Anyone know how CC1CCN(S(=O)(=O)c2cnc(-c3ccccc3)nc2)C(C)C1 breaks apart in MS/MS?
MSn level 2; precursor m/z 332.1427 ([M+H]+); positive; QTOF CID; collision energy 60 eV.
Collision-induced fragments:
(70.065 | 3) = C4H8N+
(77.039 | 15) = C6H5+
(96.081 | 2) = C6H10N+
(103.042 | 8)
(103.055 | 8)
(104.050 | 100)
(112.113 | 31) = C7H14N+
(116.050 | 13)
(117.996 | 2) = C3H4NO2S+
(128.050 | 18)
(129.057 | 12)
(130.065 | 4)
(144.045 | 4)
(144.069 | 2)
(145.077 | 5)
(155.061 | 8) = C10H7N2+
(156.069 | 24) = C10H8N2+
Ion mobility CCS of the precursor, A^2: 180.6
